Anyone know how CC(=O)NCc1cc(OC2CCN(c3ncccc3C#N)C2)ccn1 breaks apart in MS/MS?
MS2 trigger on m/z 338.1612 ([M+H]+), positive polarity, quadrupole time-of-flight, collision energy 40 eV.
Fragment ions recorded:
    103.030 ... 10 (C6H3N2+)
    108.045 ... 24 (C6H6NO+)
    125.072 ... 47 (C6H9N2O+)
    130.042 ... 10 (C7H4N3+)
    132.058 ... 2 (C7H6N3+)
    144.057 ... 6 (C8H6N3+)
    145.077 ... 12 (C9H9N2+)
    149.072 ... 15 (C8H9N2O+)
    155.062 ... 30 (C10H7N2+)
    157.065 ... 9
    167.083 ... 10 (C8H11N2O2+)
    170.073 ... 5 (C10H8N3+)
    172.088 ... 100 (C10H10N3+)
Ion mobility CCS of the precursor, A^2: 178.8
